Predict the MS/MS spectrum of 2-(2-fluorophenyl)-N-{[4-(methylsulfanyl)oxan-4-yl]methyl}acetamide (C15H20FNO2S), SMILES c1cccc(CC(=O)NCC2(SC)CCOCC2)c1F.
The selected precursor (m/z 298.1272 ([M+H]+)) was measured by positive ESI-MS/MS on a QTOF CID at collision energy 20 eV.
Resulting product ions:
84.081 = 14 (C5H10N+)
96.081 = 14 (C6H10N+)
97.065 = 100 (C6H9O+)
114.092 = 22 (C6H12NO+)
145.068 = 34 (C7H13OS+)
154.066 = 19 (C8H9FNO+)
220.114 = 46 (C13H15FNO+)
250.124 = 77 (C14H17FNO2+)
Ion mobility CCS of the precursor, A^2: 165.9
